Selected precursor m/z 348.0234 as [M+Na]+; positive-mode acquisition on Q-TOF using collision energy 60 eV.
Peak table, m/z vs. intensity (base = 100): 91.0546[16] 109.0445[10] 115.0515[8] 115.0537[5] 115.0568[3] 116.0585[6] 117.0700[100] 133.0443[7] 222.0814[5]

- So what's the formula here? C15H13ClFNO2S
- Which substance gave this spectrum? 4-chloro-N-(2,3-dihydro-1H-inden-1-yl)-2-fluorobenzene-1-sulfonamide
- Inferred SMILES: O=S(=O)(NC1CCc2ccccc21)c1ccc(Cl)cc1F
